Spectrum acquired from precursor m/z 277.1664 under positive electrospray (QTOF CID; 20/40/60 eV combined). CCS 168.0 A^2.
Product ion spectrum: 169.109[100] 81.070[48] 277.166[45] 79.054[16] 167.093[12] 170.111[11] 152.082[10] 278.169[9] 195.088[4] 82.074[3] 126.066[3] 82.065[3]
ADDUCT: [M+H]+
CANDIDATE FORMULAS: C14H20N4O2 (+1.8 ppm), C11H21FN4O3 (-2.3 ppm), C14H28OS2 (+3.5 ppm), C13H25ClN2O2 (-4.8 ppm), C9H21ClN8 (+4.9 ppm); 8 CHNOPSFCl formulas within 10 ppm
FORMULA: C14H20N4O2
FRAGMENTS: 195.088 C8H11N4O2+; 169.109 C7H13N4O+; 167.093 C7H11N4O+; 152.082 C7H10N3O+; 126.066 C5H8N3O+; 82.065 C5H8N+; 81.070 C6H9+; 79.054 C6H7+
SMILES: O=C(C1CC2CC2C1)N1CCC(c2nc(=O)[nH][nH]2)CC1
